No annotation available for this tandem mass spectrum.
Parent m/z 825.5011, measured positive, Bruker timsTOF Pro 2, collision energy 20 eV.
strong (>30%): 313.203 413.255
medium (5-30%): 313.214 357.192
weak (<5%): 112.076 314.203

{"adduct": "[2M+H]+", "formula": "C23H32N4O3", "groups": "amide, carbamate, pyridine, piperidine", "smiles": "CC(C)(C)OC(=O)N1CCC(C(=O)N2CCC(c3c[nH]c4ncccc34)CC2)CC1"}
